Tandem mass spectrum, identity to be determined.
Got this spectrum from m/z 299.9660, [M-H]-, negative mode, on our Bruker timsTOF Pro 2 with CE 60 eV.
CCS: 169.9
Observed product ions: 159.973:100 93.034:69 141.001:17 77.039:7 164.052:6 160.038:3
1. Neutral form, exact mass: 300.9731
2. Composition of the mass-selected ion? C12H8Cl2NO2S-
3. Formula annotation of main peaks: 159.973 C6H4Cl2N-; 141.001 C6H5O2S-; 77.039 C6H5-
4. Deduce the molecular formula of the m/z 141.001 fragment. C6H5O2S-
5. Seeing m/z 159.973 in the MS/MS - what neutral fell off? C6H4O2S
6. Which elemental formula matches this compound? C12H9Cl2NO2S
7. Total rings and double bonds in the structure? 8
8. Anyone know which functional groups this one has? aniline nitrogen, sulfonamide, benzene ring, aryl chloride
9. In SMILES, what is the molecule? O=S(=O)(Nc1cccc(Cl)c1Cl)c1ccccc1
